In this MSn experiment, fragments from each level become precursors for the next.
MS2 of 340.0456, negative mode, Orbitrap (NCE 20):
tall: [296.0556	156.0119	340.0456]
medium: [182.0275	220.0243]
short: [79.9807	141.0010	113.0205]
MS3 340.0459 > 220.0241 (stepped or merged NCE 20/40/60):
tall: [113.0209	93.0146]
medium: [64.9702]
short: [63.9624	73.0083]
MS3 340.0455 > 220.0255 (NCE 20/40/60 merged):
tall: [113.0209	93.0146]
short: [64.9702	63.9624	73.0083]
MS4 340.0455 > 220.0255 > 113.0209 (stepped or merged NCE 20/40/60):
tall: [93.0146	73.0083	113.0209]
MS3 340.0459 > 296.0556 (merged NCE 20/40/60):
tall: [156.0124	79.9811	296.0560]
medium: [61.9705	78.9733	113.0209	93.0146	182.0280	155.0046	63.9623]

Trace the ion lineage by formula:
C15H12F2NO4S- -(C7H4O2)-> C8H8F2NO2S- -(C2H5NO2S)-> C6H3F2-
C15H12F2NO4S- -(CO2)-> C14H12F2NO2S-
{"adduct": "[M-H]-", "formula": "C15H13F2NO4S", "name": "3-{[1-(2,5-difluorophenyl)ethyl]sulfamoyl}benzoic acid", "smiles": "CC(NS(=O)(=O)c1cccc(C(=O)O)c1)c1cc(F)ccc1F"}
